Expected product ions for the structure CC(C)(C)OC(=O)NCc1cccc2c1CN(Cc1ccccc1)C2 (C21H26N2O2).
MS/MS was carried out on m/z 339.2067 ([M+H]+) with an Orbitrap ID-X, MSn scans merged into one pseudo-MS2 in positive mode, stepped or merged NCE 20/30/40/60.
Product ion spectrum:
MZ & Rel. Int. & annotation \\
57.0697 & 56 & C4H9+ \\
65.0384 & 138 &  \\
77.0384 & 50 & C6H5+ \\
90.0463 & 24 & C7H6+ \\
91.0540 & 999 & C7H7+ \\
95.0490 & 23 &  \\
103.0541 & 55 & C8H7+ \\
115.0540 & 44 & C9H7+ \\
117.0571 & 63 & C8H7N+ \\
118.0649 & 30 & C8H8N+ \\
130.0649 & 252 & C9H8N+ \\
132.0806 & 112 & C9H10N+ \\
147.0915 & 43 & C9H11N2+ \\
191.0813 & 160 & C10H11N2O2+ \\
222.1278 & 84 & C16H16N+ \\
239.1542 & 152 & C16H19N2+ \\
283.1441 & 901 & C17H19N2O2+ \\
339.2066 & 134 & C21H27N2O2+ \\
